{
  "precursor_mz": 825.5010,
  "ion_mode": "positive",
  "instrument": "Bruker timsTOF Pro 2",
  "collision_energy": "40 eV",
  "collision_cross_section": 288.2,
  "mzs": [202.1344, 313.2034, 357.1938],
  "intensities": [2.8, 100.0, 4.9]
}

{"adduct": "[2M+H]+", "neutral_mass": "412.2474", "formula": "C23H32N4O3", "fragments": "357.1938 C19H25N4O3+, 313.2034 C18H25N4O+", "groups": "amide; carbamate; pyridine; piperidine", "smiles": "CC(C)(C)OC(=O)N1CCC(C(=O)N2CCC(c3c[nH]c4ncccc34)CC2)CC1"}
